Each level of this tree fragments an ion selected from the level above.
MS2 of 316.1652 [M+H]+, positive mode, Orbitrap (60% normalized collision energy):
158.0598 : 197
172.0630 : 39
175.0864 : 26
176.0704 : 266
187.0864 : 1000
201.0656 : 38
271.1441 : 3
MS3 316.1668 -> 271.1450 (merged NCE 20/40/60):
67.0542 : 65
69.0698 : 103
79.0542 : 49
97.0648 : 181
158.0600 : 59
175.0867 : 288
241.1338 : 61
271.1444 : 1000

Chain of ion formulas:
C17H22N3O3+ -(CH3NO)-> C16H19N2O2+
Formula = C17H21N3O3
Smiles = COc1ccc2ccc(NCC3(C(N)=O)CCOCC3)nc2c1
